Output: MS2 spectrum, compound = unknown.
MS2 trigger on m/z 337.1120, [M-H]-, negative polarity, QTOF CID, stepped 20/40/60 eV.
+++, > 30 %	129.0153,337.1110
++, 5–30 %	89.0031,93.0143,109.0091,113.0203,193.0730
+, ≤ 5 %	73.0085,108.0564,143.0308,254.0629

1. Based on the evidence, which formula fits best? C15H16F2N4O3
2. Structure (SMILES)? COc1c(F)ccc(F)c1C(=O)NCC1CCC(c2ncn[nH]2)O1
3. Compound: 3,6-difluoro-2-methoxy-N-{[(2R,5S)-5-(1H-1,2,4-triazol-5-yl)oxolan-2-yl]methyl}benzamide
